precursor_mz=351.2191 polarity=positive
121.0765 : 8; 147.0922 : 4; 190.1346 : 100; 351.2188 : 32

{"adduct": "[M+H]+", "formula": "C21H26N4O", "fragments": "190.1346 C11H16N3+; 147.0922 C9H11N2+; 121.0765 C7H9N2+", "smiles": "CC(C(=O)N1CCCc2ccccc21)N1CCN(c2ccccn2)CC1", "instrument": "Bruker timsTOF Pro 2", "collision_energy": "20 eV", "ccs": "187.8"}
